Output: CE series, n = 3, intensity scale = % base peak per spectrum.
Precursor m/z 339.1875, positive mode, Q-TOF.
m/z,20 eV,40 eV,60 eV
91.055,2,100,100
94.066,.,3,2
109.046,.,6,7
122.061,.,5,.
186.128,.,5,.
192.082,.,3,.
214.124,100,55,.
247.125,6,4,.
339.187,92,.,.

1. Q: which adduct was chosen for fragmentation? [M+H]+
2. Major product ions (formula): 214.124 C14H16NO+
3. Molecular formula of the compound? C21H23FN2O
4. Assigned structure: O=C(NCc1cccc(F)c1)C1C2CC1CN(Cc1ccccc1)C2
